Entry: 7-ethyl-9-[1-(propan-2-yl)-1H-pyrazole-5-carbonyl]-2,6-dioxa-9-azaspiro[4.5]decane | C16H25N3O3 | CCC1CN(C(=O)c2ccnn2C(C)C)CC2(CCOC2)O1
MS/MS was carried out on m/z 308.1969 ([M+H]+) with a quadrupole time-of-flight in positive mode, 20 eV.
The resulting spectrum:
(83.049) 402 C5H7O+
(112.051) 28
(154.123) 22 C9H16NO+
(166.098) 179 C8H12N3O+
(196.109) 106 C9H14N3O2+
(248.139) 49 C13H18N3O2+
(266.150) 1000 C13H20N3O3+
(308.197) 386 C16H26N3O3+
